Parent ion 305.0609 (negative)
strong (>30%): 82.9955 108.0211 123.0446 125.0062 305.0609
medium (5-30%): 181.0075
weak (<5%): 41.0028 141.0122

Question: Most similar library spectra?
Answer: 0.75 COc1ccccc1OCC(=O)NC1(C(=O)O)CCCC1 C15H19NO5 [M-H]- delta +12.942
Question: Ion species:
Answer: [M-H]-
Question: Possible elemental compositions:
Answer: C22H10O2 (+0.3 ppm), C9H9F3N6O3 (-2.1 ppm), C8H13F3N2O7 (+2.3 ppm), C14H14N2O4S (+2.4 ppm), C12H16FO6P (+4.3 ppm); 37 CHNOPSFCl formulas within 5 ppm
Question: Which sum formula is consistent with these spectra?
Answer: C14H14N2O4S
Question: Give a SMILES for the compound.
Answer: O(C)c1ccccc1OCC(=O)NNC(=O)c1cccs1
Question: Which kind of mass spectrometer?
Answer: Orbitrap ID-X
Question: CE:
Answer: merged NCE 20/30/60
